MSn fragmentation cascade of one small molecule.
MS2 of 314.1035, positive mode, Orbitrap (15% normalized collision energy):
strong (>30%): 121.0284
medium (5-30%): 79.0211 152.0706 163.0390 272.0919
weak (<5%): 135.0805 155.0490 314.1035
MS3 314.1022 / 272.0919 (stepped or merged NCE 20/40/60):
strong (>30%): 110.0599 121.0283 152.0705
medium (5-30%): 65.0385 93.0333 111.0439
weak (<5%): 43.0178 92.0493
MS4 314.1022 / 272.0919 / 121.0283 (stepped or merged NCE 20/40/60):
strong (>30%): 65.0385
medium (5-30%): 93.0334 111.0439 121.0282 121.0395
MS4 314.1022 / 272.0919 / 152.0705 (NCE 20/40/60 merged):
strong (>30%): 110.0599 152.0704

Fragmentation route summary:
C17H16NO5+, minus C2H2O gives C15H14NO4+, minus C8H9NO2 gives C7H5O2+
C17H16NO5+, minus C2H2O gives C15H14NO4+, minus C7H4O2 gives C8H10NO2+
Q: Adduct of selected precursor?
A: [M+H]+
Q: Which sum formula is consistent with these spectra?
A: C17H15NO5
Q: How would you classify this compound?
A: Phenylpropanoids and polyketides / Depsides and depsidones
Q: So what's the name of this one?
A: Benorilate
Q: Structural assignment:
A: CC(=O)Nc1ccc(OC(=O)c2ccccc2OC(C)=O)cc1
